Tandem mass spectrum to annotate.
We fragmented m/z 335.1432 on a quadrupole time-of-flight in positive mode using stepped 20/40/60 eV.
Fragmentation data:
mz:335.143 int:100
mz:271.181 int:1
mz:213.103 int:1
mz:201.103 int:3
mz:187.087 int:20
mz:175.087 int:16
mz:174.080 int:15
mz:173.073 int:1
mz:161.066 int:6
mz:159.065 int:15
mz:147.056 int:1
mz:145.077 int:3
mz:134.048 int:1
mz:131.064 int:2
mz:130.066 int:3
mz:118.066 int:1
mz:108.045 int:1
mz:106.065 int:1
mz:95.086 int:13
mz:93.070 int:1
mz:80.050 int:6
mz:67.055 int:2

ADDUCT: [M+H]+
NEUTRAL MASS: 334.1351
PRECURSOR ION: C17H23N2O3S+
FRAGMENTS: 187.087 C11H11N2O+; 175.087 C10H11N2O+; 174.080 C10H10N2O+
FORMULA: C17H22N2O3S
RDBE: 8
GROUPS: aniline nitrogen; benzene ring
SMILES: CC(Nc1ccc2nc(C3CC3)oc2c1)C1CCS(=O)(=O)CC1
